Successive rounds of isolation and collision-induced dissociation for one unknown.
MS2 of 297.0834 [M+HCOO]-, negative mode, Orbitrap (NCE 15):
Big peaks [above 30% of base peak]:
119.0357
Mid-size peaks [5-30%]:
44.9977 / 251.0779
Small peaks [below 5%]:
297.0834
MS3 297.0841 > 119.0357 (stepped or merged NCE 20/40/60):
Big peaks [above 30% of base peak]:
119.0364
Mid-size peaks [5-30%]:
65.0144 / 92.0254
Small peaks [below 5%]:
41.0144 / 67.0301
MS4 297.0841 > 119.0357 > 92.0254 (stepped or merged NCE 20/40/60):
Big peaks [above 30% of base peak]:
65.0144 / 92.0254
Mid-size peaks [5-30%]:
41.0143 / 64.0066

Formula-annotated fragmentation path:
C11H13N4O6- -(C6H10O6)-> C5H3N4- -(CHN)-> C4H2N3-
- Anyone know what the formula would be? C10H12N4O4
- Candidate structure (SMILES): c1ncc2ncn(C3OC(CO)C(O)C3O)c2n1
- Name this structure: Nebularine
